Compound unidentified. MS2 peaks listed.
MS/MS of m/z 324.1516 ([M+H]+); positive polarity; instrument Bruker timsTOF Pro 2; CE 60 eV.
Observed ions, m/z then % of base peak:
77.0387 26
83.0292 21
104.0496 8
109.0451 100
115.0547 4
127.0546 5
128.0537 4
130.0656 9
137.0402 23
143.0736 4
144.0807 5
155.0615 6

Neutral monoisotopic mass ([M+H]+): 324.1516 - 1.0073 = 323.1443 Da
Filtering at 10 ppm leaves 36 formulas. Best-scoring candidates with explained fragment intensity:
C16H19F2N3O2 -0.6 ppm, 100%
C19H18FN3O +2.9 ppm, 98%
C12H15F2N9 +7.7 ppm, 100%
C19H18FN3O and C12H15F2N9 tie on the fragments. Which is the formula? C19H18FN3O (+2.9 ppm, RDBE 12).
The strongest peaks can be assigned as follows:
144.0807 C10H10N+, loss of C9H9FN2O
137.0402 C8H6FO+, loss of C11H13N3
130.0656 C9H8N+, loss of C10H11FN2O
109.0451 C7H6F+, loss of C12H13N3O; fluorobenzyl
104.0496 C7H6N+, loss of C12H13FN2O
77.0387 C6H5+, loss of C13H14FN3O; phenyl
Fragment-to-structure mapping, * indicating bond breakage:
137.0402 *C(=O)c1ccc(C)c(F)c1
109.0451 *c1ccc(C)c(F)c1
77.0387 *c1ccccc1
On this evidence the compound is 3-fluoro-4-methyl-N-[2-(1-phenyl-1H-pyrazol-4-yl)ethyl]benzamide (C19H18FN3O), SMILES c1(C(=O)NCCc2cnn(-c3ccccc3)c2)ccc(C)c(F)c1.
